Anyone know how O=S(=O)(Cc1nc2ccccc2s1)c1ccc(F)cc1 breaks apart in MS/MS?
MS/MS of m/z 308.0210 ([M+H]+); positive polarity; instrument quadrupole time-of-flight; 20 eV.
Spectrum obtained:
intense (30-100%):
148.022 149.030 308.021
moderate (5-30%):
142.996 151.025 164.017
Collision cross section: 163.1
